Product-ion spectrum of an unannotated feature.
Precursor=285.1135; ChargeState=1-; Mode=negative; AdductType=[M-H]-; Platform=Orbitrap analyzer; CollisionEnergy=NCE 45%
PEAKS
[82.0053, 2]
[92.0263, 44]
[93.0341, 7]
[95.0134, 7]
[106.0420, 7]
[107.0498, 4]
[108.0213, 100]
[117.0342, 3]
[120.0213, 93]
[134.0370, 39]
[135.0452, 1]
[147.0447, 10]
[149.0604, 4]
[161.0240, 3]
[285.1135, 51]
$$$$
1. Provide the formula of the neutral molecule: C17H18O4
2. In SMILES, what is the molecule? COc1cccc(OC)c1CCC(=O)c1ccc(O)cc1
3. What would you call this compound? Cochinchinenin A
